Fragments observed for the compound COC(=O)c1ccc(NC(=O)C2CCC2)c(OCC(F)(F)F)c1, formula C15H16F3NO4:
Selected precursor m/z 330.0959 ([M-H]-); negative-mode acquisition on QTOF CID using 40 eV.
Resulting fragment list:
       M/Z      I (%)        Ion
--------------------------------
   101.027         22     C7H3N-
   130.030         39    C8H4NO-
   133.017         15
   143.037          2    C9H5NO-
   144.046         10
   145.017         17   C8H3NO2-
   146.025          5   C8H4NO2-
   149.029          9
   150.019          5
   160.041        100   C9H6NO2-
   165.041          4
   165.044          2
   174.019         14   C9H4NO3-
   187.027         13  C10H5NO3-
   187.035          2
   188.036         11
   192.031         55   C9H6NO4-
   193.020          2
   208.041         16 C10H7FNO3-
CCS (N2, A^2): 174.7
